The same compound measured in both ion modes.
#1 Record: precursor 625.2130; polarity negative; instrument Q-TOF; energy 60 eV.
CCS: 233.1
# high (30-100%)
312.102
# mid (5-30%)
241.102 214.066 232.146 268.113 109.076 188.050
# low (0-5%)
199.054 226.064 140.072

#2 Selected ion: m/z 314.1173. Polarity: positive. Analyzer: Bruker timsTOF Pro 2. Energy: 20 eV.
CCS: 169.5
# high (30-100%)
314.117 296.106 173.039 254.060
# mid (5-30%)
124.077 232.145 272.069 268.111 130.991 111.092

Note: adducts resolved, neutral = 313.1101 from 625.2130 as [2M-H]-; 313.1100 from 314.1173 as [M+H]+.
Q: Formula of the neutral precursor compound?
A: C13H19N3O4S
Q: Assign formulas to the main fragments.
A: from the [M+H]+ precursor, 296.106 C13H18N3O3S+, 272.069 C10H14N3O4S+, 254.060 C10H12N3O3S+, 173.039 C6H9N2O2S+, 124.077 C7H10NO+
Q: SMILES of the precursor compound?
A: CC(C)n1cc(S(=O)(=O)N2C3CCC2C(C(=O)O)C3)cn1
